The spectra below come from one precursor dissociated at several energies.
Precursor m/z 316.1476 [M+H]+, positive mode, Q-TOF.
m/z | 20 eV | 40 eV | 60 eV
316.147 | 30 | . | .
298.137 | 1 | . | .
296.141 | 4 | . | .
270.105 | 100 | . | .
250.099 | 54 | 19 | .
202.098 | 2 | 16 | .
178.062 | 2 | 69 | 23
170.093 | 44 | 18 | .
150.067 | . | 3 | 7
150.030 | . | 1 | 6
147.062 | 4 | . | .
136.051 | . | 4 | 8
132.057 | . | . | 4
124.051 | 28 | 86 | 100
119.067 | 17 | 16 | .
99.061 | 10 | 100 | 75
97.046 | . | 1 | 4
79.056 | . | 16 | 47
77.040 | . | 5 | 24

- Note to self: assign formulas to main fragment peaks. 270.105 C12H14F2N3O2+, 202.098 C11H12N3O+, 119.067 C6H9F2+, 99.061 C6H8F+
- MolecularFormula: C14H19F2N3O3
- Structure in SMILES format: CCOC(=O)c1cn(C)nc1NC(=O)C1CCC(F)(F)CC1
